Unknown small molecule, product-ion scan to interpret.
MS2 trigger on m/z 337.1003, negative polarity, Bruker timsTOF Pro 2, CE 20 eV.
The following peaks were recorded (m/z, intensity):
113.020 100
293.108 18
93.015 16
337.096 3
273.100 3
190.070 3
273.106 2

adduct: [M-H]-
formula: C16H16F2N2O4
groups: carboxylic acid, amide, benzene ring, piperazine, aryl fluoride
smiles: O=C(c1c(F)cccc1F)N1CCN(C(=O)C2(C(=O)O)CC2)CC1
